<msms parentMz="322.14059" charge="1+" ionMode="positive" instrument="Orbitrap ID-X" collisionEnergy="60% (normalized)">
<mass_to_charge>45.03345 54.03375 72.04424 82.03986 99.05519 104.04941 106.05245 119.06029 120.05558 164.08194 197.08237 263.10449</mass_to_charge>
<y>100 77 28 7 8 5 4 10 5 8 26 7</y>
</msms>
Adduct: [M+H]+
Formula: C16H15N7O
Fragments: 197.08237 C11H9N4+, 82.03986 C3H4N3+, 45.03345 C2H5O+
Smiles: OCCn1cc(Nc2ccc3nnc(-c4ccccc4)n3n2)cn1
